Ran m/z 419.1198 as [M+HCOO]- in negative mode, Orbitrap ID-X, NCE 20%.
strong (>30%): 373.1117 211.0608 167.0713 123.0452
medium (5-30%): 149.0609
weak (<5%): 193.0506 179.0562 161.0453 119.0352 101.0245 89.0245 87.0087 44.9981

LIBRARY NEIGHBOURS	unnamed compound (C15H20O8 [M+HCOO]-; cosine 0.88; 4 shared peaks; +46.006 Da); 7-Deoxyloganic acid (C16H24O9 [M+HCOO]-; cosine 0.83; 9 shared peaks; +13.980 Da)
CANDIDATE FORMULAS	C16H22O10 (+0.8 ppm), C13H23FO11 (-2.3 ppm), C13H20ClFN8S (+3.1 ppm); 56 CHNOPSFCl formulas within 5 ppm
FORMULA	C16H22O10
SMILES	O=C(O)C1=COC(OC2OC(CO)C(O)C(O)C2O)C2C(CO)=CCC12
NAME	Geniposidic acid
REPORTED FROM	Eucommia ulmoides, Gardenia jasminoides, among others
